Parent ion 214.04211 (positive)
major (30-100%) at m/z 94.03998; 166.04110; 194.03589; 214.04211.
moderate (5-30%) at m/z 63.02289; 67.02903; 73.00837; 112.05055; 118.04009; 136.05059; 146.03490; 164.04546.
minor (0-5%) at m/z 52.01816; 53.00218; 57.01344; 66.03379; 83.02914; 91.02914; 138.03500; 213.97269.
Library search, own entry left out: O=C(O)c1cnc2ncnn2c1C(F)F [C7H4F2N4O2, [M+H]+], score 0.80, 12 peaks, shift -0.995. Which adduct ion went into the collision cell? [M+H]+. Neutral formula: C8H5F2N3O2. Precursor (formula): C8H6F2N3O2+. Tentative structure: n12nccc1ncc(C(=O)O)c2C(F)F. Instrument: Orbitrap ID-X. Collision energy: stepped or merged NCE 20/30/60.
